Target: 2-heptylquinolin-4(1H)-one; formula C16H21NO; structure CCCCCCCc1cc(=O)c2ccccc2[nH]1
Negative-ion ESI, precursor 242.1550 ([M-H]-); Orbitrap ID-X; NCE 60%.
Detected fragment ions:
```
157.053 1000 (C10H7NO-)
242.154 369 (C16H20NO-)
170.060 213 (C11H8NO-)
158.060 177 (C10H8NO-)
143.037 105 (C9H5NO-)
144.045 47 (C9H6NO-)
115.042 32 (C8H5N-)
184.076 29 (C12H10NO-)
240.138 24
```
